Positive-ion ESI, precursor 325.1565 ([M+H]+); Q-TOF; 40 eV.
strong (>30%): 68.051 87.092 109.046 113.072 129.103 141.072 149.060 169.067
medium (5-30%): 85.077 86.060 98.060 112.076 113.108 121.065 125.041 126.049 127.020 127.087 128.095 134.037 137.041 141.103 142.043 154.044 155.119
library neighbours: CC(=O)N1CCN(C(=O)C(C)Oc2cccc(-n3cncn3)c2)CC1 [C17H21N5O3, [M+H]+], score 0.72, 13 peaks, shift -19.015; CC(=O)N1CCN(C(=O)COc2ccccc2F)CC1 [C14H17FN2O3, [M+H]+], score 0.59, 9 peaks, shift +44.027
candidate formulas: C16H21FN2O4 (+2.1 ppm), C13H26Cl2N4O (+2.6 ppm), C24H20O (-6.8 ppm), C7H20F4N8S (+7.5 ppm), C13H21N6O2P (+8.8 ppm); 42 CHNOPSFCl formulas within 10 ppm
formula: C16H21FN2O4
fragments: 169.067 C9H10FO2+, 141.072 C8H10FO+, 129.103 C6H13N2O+, 113.072 C5H9N2O+, 109.046 C7H6F+, 87.092 C4H11N2+, 85.077 C4H9N2+, 68.051 C4H6N+
name: 1-(4-acetylpiperazin-1-yl)-2-(3-fluoro-4-methoxyphenoxy)propan-1-one
smiles: O(c1ccc(OC)c(F)c1)C(C)C(=O)N1CCN(C(C)=O)CC1
